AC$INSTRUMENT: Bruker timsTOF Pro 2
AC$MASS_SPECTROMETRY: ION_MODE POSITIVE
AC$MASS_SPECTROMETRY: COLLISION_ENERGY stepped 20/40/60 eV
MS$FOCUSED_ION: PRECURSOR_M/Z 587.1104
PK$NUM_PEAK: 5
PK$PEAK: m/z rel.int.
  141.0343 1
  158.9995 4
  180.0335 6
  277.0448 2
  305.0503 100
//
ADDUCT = [2M+Na]+
FORMULA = C11H14N4OS2
FRAGMENTS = 305.0503 C11H14N4NaOS2+
SMILES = c1csc(Cn2nnnc2SCC2CCCO2)c1
